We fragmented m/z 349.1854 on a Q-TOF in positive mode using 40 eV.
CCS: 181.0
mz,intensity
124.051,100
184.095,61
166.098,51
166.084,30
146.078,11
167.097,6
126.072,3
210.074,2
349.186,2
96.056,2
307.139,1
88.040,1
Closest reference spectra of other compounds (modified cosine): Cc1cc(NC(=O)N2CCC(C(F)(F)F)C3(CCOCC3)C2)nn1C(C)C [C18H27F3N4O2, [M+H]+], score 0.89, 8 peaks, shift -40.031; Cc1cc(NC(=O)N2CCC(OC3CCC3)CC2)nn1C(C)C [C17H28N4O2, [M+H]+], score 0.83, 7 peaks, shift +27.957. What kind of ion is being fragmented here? [M+H]+. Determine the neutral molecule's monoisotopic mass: 348.1773. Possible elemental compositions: C15H23F3N4O2 (+2.3 ppm), C15H26F2N4OS (-4.1 ppm), C10H24ClF3N8 (+4.8 ppm), C10H24N10O2S (-6.7 ppm); 43 CHNOPSFCl formulas within 10 ppm. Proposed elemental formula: C15H23F3N4O2. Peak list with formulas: 184.095 C7H13F3NO+; 166.084 C7H11F3N+; 146.078 C7H10F2N+. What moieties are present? alcohol; urea; pyrazole; trifluoromethyl. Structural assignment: Cc1cc(NC(=O)N2CCCC(O)(C(F)(F)F)CC2)nn1C(C)C. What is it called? 4-hydroxy-N-[5-methyl-1-(propan-2-yl)-1H-pyrazol-3-yl]-4-(trifluoromethyl)azepane-1-carboxamide.
